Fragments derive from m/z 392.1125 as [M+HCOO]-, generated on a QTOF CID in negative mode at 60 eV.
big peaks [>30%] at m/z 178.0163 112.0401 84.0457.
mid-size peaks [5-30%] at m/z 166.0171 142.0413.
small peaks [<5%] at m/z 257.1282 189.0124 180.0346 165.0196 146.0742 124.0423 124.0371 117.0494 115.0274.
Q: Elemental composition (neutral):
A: C16H18ClN5O2
Q: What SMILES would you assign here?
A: CNC(=O)C1CC(=O)N(C2CN(c3ncc(Cl)c(C)c3C#N)C2)C1
